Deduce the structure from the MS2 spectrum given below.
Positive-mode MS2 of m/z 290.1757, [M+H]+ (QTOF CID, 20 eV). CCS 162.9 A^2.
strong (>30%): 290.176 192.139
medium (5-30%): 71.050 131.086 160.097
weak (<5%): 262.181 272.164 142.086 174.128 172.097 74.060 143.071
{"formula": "C17H23NO3", "smiles": "O=C(C1CCCO1)N1CCOC(CCc2ccccc2)C1"}
